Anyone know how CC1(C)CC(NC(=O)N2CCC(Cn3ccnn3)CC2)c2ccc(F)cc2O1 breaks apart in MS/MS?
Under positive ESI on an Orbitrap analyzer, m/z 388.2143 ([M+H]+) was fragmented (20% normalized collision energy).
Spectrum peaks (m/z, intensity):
141.1021 / 0.12 [C7H13N2O+]; 165.1022 / 0.03 [C9H13N2O+]; 179.0866 / 1.00 [C11H12FO+]; 182.1288 / 0.02; 193.1083 / 0.14 [C9H13N4O+]; 210.1350 / 0.33 [C9H16N5O+]
